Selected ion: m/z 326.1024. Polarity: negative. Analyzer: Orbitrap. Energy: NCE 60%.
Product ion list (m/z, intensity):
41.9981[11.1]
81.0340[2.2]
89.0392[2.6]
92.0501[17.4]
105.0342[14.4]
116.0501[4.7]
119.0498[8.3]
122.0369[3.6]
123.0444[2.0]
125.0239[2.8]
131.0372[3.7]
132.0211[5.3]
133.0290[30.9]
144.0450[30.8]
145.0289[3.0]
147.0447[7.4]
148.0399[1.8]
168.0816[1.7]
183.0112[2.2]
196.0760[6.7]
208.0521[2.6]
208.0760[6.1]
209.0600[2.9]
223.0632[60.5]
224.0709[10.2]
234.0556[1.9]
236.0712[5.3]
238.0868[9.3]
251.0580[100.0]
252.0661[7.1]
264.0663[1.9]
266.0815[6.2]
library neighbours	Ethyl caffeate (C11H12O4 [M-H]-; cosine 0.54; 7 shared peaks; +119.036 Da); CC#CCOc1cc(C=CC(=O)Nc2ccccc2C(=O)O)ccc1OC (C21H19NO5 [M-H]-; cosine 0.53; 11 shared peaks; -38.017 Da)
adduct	[M-H]-
neutral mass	327.1107
candidate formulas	C18H17NO5 (-3.0 ppm), C11H22FN3O3S2 (+3.1 ppm), C14H13F4N5 (-3.2 ppm), C22H17NS (+4.6 ppm); 27 CHNOPSFCl formulas within 5 ppm
formula	C18H17NO5
class	Cinnamic acid amides
smiles	COc1ccc(C=CC(=O)Nc2ccccc2C(=O)O)cc1OC
name	tranilast
